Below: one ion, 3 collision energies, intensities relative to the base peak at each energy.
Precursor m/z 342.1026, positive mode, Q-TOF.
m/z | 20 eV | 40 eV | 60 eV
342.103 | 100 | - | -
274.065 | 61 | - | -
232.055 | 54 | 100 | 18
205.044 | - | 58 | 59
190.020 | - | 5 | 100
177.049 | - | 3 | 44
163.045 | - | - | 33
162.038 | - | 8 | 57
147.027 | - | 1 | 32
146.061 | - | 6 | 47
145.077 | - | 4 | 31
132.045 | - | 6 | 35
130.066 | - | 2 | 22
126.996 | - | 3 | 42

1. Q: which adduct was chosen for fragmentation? [M+H]+
2. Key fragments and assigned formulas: 274.065 C13H12N3O2S+, 232.055 C11H10N3OS+, 205.044 C10H9N2OS+, 177.049 C9H9N2S+, 132.045 C8H6NO+, 126.996 C4H3N2OS+
3. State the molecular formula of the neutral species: C16H15N5O2S
4. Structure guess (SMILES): c1(NC(C)=O)nc(C(=O)Nc2cccc(Cn3ccnc3)c2)cs1
